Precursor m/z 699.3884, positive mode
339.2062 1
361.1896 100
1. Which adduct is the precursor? [2M+Na]+
2. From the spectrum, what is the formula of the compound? C21H26N2O2
3. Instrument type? Bruker timsTOF Pro 2
4. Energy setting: 20 eV
5. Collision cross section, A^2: 264.0
